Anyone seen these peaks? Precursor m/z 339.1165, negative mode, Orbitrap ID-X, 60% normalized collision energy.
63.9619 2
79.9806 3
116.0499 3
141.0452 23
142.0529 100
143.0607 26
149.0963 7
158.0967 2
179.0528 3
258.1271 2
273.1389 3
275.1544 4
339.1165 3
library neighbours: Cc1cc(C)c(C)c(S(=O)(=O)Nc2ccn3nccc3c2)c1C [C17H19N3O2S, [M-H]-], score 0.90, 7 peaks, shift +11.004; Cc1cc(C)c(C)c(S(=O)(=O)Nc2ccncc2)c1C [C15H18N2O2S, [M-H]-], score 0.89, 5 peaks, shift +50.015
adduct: [M-H]-
formula: C19H20N2O2S
fragments: 179.0528 C10H11OS-; 143.0607 C9H7N2-; 142.0529 C9H6N2-; 141.0452 C9H5N2-; 79.9806 H2NO2S-
groups: sulfonamide; benzene ring; pyridine
smiles: Cc1cc(C)c(C)c(S(=O)(=O)Nc2cnc3ccccc3c2)c1C
